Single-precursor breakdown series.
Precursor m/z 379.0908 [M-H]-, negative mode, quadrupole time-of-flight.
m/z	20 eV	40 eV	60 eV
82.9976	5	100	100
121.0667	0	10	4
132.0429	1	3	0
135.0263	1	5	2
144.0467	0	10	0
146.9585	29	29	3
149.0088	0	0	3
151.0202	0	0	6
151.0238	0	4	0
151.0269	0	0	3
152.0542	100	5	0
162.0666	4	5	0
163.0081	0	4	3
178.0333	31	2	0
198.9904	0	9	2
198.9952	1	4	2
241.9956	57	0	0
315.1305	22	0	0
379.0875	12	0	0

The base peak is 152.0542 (C8H10NS-) when the collision energy is low and 82.9976 (C4H3S-) when it is high.
Question: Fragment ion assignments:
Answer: 315.1305 C16H19N4OS-, 241.9956 C9H8NO3S2-, 178.0333 C9H8NOS-, 152.0542 C8H10NS-, 146.9585 C4H3O2S2-, 82.9976 C4H3S-
Question: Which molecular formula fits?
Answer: C16H20N4O3S2
Question: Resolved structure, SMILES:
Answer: CC1CC(NC(=O)Nc2cn(C)nc2C2CC2)c2ccsc2S1(=O)=O
